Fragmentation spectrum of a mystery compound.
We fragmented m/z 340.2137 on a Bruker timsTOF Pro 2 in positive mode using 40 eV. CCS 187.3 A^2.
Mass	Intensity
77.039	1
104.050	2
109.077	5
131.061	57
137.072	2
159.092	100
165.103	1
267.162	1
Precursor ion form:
[M+H]+
Major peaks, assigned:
159.092 C10H11N2+, 131.061 C8H7N2+, 109.077 C6H9N2+
Propose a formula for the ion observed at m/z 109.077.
C6H9N2+
Fragment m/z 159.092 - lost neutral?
C9H15N3O
Determine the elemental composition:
C19H25N5O
IHD?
10
Compound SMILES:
CCn1nc(CNC2CCOC2c2cn(C)nc2C)c2ccccc21
